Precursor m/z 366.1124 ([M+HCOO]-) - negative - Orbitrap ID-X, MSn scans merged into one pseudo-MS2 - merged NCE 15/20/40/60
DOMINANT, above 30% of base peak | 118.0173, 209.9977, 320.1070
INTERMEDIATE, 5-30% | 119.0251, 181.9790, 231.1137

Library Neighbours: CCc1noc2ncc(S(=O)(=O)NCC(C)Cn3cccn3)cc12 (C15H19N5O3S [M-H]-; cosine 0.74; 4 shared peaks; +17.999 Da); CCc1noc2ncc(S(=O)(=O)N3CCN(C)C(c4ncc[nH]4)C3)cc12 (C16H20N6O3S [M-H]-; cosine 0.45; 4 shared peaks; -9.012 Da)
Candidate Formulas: C13H21FNO5P (+0.2 ppm), C16H12FN7 (+1.2 ppm), C15H19N3O3S (-1.6 ppm), C12H17F2N3O5 (+1.8 ppm); 27 CHNOPSFCl formulas within 5 ppm
Formula: C15H19N3O3S
Fragments: 320.1070 C15H18N3O3S-; 209.9977 C7H4N3O3S-; 181.9790 C6H2N2O3S-; 119.0251 C6H3N2O-; 118.0173 C6H2N2O-
Neutral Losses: CH2O2 (formic acid from the adduct) to 320.1070
Groups: sulfonamide, pyridine
Smiles: Cc1noc2ncc(S(=O)(=O)NCCC3=CCCCC3)cc12
